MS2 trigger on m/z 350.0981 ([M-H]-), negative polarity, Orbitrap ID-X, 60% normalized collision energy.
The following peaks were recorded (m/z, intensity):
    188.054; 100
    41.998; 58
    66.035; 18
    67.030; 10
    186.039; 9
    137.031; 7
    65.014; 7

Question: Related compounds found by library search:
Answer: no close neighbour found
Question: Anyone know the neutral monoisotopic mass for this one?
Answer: 351.1041
Question: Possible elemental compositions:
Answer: C24H14FNO (-1.6 ppm), C13H16F3N3O5 (+3.3 ppm), C19H17N3O2S (+3.5 ppm), C11H13N9O5 (+4.0 ppm), C18H19ClFNO3 (+4.6 ppm); 46 CHNOPSFCl formulas within 5 ppm
Question: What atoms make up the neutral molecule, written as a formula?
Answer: C19H17N3O2S
Question: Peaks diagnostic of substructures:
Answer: 41.998 = cyanate
Question: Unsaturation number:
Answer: 13
Question: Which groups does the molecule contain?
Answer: amide, benzene ring, thiophene
Question: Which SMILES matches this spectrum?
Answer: c1(NC(=O)c2c(-n3cccc3)sc3c2CCC3)cccc(C(N)=O)c1
